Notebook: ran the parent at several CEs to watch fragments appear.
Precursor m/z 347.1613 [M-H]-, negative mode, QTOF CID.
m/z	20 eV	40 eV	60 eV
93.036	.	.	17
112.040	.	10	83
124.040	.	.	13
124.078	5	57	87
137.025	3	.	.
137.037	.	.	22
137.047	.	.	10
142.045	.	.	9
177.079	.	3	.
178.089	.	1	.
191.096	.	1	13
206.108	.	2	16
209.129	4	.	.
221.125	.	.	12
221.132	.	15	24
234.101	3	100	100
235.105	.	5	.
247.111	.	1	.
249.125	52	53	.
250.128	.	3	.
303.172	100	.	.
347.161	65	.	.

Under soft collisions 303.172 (C17H23N2O3-) leads; under hard collisions 234.101 (C12H14N2O3-) leads.
{"formula": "C18H24N2O5", "smiles": "Cc1oc(CN(C)C(=O)C2CC(=O)N(C3CCCC3)C2)cc1C(=O)O"}
